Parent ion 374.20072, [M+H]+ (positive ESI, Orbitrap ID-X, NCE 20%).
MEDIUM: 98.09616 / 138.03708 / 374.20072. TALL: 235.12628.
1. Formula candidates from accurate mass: C19H27N5OS (-0.5 ppm), C20H33Cl2NO (-1.3 ppm), C14H30F2N3O4P (-2.0 ppm), C16H28FN5O2S (-3.6 ppm), C16H33F2NO2S2 (+3.7 ppm); 27 CHNOPSFCl formulas within 5 ppm
2. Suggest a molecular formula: C19H27N5OS
3. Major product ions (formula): 235.12628 C13H19N2S+; 138.03708 C7H8NS+; 98.09616 C6H12N+
4. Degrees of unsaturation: 9
5. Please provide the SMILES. COc1nccnc1N(C)CC1CCN(Cc2nc3c(s2)CCC3)CC1
